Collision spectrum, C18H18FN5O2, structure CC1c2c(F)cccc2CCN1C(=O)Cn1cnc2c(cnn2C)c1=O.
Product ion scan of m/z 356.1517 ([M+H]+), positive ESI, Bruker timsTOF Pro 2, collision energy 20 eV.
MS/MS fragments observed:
**> 30 %** 191.0568 [C8H7N4O2+], 356.1527 [C18H19FN5O2+]
**5–30 %** 163.0623, 166.1031 [C10H13FN+]
